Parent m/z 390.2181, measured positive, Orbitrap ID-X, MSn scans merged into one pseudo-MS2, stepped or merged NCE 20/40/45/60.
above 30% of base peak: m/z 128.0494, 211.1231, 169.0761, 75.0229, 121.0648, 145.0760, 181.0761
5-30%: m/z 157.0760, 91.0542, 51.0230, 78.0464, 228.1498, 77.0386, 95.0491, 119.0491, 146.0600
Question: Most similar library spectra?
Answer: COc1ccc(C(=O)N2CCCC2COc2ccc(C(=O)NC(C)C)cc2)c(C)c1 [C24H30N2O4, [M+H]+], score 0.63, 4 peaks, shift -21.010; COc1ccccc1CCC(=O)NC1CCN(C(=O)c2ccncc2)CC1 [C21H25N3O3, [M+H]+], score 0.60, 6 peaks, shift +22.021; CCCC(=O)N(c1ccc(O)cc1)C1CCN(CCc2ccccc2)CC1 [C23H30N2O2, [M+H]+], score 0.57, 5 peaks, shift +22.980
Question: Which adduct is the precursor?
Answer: [M+H]+
Question: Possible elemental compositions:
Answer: C11H26F3N9O3 (-0.6 ppm), C24H27N3O2 (+1.3 ppm), C19H27F4N3O (+4.6 ppm); 30 CHNOPSFCl formulas within 5 ppm
Question: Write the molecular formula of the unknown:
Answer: C24H27N3O2
Question: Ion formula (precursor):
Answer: C24H28N3O2+
Question: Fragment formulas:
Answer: 211.1231 C14H15N2+; 169.0761 C11H9N2+; 128.0494 C9H6N+
Question: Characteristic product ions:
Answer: 121.0648 = methoxybenzyl; 91.0542 = benzyl/tropylium
Question: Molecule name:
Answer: R-IMPP
Question: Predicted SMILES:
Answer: COc1ccc(CCC(=O)N(c2nccc3ccccc23)C2CCCNC2)cc1
